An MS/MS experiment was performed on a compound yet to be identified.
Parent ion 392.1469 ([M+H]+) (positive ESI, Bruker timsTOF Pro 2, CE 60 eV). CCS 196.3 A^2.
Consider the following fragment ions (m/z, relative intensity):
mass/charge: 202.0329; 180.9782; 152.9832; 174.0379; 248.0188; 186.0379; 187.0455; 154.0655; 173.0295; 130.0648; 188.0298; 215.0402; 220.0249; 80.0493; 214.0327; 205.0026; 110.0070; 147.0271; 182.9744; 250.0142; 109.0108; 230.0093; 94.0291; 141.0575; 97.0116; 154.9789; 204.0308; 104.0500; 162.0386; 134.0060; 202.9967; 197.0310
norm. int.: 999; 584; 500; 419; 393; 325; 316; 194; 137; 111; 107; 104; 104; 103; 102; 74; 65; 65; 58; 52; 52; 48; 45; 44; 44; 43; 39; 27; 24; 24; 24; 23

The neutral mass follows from [M+H]+ as 392.1469 - 1.0073 = 391.1396 Da.
Exam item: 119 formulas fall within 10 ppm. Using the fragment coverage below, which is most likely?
C19H25N3O2S2 +2.1 ppm, 98%
C16H21ClF3N5O +2.4 ppm, 75%
C24H22FNOS -2.5 ppm, 75%
C15H21F3N5O2P +2.9 ppm, 82%
Most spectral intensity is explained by C19H25N3O2S2; it sits at +2.1 ppm with RDBE 9.
Diagnostic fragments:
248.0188 C12H10NOS2+, loss of C7H16N2O
202.0329 C11H8NOS+, loss of C8H18N2OS
187.0455 C11H9NS+, loss of C8H17N2O2S
186.0379 C11H8NS+, loss of C8H18N2O2S
180.9782 C8H5OS2+, loss of C11H21N3O
174.0379 C10H8NS+, loss of C9H18N2O2S
152.9832 C7H5S2+, loss of C12H21N3O2
Substructures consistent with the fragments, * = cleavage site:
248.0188 *C(=O)c1c(-n2cccc2)sc2c1CCSC2
180.9782 *C(=O)c1c(*)sc2c1CCSC2
152.9832 *c1sc2c(c1*)CCSC2
Record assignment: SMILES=CN(CC(=O)NC(C)(C)C)C(=O)c1c(-n2cccc2)sc2c1CCSC2; formula=C19H25N3O2S2
